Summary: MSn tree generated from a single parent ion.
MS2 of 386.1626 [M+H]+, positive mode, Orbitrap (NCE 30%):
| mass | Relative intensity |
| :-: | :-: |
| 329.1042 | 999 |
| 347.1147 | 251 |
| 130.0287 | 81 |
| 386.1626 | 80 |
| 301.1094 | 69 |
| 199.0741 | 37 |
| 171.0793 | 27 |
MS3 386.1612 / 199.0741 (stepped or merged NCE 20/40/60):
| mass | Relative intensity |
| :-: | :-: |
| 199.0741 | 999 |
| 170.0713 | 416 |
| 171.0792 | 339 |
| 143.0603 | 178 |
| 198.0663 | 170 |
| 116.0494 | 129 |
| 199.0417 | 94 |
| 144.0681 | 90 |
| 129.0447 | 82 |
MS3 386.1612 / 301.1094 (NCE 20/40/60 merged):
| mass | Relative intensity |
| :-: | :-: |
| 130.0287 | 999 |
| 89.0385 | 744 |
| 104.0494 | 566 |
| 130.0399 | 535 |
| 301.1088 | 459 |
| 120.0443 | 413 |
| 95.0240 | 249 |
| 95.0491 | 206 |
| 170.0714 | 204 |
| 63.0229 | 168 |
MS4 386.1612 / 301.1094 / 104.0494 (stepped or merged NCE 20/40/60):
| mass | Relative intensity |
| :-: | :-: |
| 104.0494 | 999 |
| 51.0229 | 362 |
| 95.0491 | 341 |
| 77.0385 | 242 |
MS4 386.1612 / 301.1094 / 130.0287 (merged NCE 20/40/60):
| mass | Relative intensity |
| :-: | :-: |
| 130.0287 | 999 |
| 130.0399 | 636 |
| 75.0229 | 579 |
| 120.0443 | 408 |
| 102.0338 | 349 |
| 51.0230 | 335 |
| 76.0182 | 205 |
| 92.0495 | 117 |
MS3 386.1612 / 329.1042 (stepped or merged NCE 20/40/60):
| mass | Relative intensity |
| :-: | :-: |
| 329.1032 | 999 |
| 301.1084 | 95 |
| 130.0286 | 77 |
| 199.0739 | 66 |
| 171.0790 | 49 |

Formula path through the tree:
C22H20N5O2+, minus C11H11N2O gives C11H9N3O+
C22H20N5O2+, minus C4H7NO gives C18H13N4O+, minus C11H7N3O gives C7H6N+
C22H20N5O2+, minus C4H7NO gives C18H13N4O+, minus C10H9N3 gives C8H4NO+
C22H20N5O2+, minus C3H7N gives C19H13N4O2+
FORMULA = C22H19N5O2
SMILES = Cc1ccc(C(=O)NC2CC2)cc1-n1ncc(C(=O)c2cccc(C#N)c2)c1N
NAME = Acumapimod
